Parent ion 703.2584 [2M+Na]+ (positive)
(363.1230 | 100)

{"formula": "C18H17FN4O2", "fragments": "363.1230 C18H17FN4NaO2+", "instrument": "Bruker timsTOF Pro 2", "collision_energy": "40 eV", "ccs": "243.0"}
